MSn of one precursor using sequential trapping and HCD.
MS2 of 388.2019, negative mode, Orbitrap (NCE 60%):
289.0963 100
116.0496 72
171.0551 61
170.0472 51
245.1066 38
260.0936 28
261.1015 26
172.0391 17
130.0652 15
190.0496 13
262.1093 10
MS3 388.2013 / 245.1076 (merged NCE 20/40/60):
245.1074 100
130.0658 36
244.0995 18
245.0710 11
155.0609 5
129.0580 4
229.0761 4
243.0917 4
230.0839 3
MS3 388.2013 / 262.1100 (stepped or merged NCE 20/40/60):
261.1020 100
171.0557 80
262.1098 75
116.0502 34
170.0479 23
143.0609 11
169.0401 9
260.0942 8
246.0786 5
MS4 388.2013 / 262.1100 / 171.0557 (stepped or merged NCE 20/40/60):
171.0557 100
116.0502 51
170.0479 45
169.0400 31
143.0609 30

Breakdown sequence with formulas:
C24H26N3O2-, minus C7H13NO2 gives C17H13N2-
C24H26N3O2-, minus C7H12NO gives C17H14N2O-, minus C7H7 gives C10H7N2O-
ADDUCT: [M-H]-
FORMULA: C24H27N3O2
SMILES: Cc1cccc(C(=O)Nc2c(C(=O)N3CCC(C)CC3)[nH]c3ccc(C)cc23)c1
